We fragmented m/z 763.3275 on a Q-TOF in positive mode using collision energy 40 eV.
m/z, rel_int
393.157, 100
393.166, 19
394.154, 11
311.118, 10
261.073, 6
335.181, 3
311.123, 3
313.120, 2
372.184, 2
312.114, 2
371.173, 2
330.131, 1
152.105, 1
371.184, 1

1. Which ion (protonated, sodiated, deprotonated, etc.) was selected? [2M+Na]+
2. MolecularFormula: C21H23FN2O3
3. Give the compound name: 7-fluoro-2-oxo-N-({3-[(propan-2-yloxy)methyl]phenyl}methyl)-1,2,3,4-tetrahydroquinoline-4-carboxamide
4. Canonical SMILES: CC(C)OCc1cccc(CNC(=O)C2CC(=O)Nc3cc(F)ccc32)c1
